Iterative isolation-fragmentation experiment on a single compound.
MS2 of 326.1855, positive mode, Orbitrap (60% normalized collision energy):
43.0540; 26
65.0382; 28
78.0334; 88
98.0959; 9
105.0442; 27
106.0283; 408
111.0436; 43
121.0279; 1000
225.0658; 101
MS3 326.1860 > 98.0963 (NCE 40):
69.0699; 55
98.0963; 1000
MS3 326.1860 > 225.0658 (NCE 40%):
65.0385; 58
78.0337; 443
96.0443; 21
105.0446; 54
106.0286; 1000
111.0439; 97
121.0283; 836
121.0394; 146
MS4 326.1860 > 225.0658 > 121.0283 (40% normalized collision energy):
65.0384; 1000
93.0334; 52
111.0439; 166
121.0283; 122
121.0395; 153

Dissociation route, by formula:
C19H24N3O2+ -(C13H12N2O2)-> C6H12N+
C19H24N3O2+ -(C6H15N)-> C13H9N2O2+
{"adduct": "[M+H]+", "formula": "C19H23N3O2", "smiles": "CCCN(CCC)C(=O)c1ccc(NC(=O)c2ccncc2)cc1"}
